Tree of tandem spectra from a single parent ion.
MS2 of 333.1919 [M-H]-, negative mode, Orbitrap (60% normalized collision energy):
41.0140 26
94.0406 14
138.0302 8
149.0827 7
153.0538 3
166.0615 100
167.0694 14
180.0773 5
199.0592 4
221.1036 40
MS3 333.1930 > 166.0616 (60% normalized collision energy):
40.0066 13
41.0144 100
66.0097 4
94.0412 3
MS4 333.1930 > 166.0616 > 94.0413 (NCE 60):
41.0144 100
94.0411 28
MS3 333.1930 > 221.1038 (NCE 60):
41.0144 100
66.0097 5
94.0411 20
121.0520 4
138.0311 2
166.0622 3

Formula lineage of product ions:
C17H25N4O3- -(C10H17NO)-> C7H8N3O2- -(C3H4O2)-> C4H4N3-
C17H25N4O3- -(C7H12O)-> C10H13N4O2-
Q: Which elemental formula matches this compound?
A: C17H26N4O3
Q: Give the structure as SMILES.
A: C=CC(C)(CC)C(=O)N1CCC(c2nc(C(=O)OCC)n[nH]2)CC1
